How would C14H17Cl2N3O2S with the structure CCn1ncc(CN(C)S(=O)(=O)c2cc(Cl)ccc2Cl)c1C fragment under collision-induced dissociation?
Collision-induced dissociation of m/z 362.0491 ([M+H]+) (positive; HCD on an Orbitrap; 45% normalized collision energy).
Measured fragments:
(251.965;40.2)
(208.923;100.0)
(172.967;30.9)
(152.118;8.0)
(124.100;83.6)
(123.092;79.1)
(109.076;46.4)
(95.060;9.9)
